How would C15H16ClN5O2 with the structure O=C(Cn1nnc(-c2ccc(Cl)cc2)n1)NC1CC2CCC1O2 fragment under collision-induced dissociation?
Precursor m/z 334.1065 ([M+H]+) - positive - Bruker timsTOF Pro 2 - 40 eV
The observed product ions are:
m/e	Abund	Ion
79.0545	100	C6H7+
91.0555	51
138.0085	53
Collision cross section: 266.9
